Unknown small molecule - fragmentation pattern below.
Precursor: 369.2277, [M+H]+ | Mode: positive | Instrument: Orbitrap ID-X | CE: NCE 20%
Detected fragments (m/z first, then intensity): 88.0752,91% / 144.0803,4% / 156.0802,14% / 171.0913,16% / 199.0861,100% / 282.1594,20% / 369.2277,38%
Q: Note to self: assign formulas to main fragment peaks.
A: 282.1594 C17H20N3O+, 171.0913 C11H11N2+, 88.0752 C4H10NO+
Q: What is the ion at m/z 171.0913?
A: C11H11N2+
Q: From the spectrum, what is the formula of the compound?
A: C21H28N4O2
Q: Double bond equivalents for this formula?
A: 10
Q: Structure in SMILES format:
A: Cc1ccc(C(CNc2oc(C(C)(C)C)nc2C#N)N2CCOCC2)cc1
